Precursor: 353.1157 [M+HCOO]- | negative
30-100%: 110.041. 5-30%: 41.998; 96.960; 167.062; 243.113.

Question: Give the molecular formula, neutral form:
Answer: C15H17FN2O4
Question: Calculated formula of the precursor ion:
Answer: C16H18FN2O6-
Question: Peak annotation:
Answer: 243.113 C14H15N2O2-, 110.041 C6H5FN-, 41.998 CNO-
Question: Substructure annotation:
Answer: carboxylic acid, amide, lactam, benzene ring, aryl fluoride
Question: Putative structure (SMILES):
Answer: O=C(CN1CCCCCC1=O)Nc1ccc(F)c(C(=O)O)c1
Question: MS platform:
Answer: Orbitrap ID-X
Question: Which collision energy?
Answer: 60% (normalized)
